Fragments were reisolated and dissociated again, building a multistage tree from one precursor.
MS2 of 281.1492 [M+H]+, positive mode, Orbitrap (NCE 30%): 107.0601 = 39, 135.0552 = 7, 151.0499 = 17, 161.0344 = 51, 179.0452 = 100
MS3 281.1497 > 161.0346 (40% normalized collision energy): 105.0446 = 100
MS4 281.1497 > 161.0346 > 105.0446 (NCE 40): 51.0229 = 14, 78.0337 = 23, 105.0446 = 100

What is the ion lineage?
C14H21N2O4+ -(C6H16O2)-> C8H5N2O2+ -(C2O2)-> C6H5N2+
Formula: C14H20N2O4
Smiles: CCOC(=O)C(NC(=O)OC(C)(C)C)c1ccncc1
